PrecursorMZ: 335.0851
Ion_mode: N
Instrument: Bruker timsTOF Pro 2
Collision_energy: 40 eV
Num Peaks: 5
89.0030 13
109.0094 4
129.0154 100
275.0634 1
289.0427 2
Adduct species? [M-H]-
Possible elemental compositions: C16H14F2N2O4 (+0.6 ppm), C12H13FN8OS (+2.0 ppm), C19H13F5 (-4.1 ppm), C13H18F2N2O4S (-9.4 ppm); 95 CHNOPSFCl formulas within 10 ppm
Formula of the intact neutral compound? C16H14F2N2O4
Detected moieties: amide; phenol; methoxy; carbamate; benzene ring; aryl fluoride
Putative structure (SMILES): COC(=O)N(C)c1ccc(NC(=O)c2c(O)cc(F)cc2F)cc1
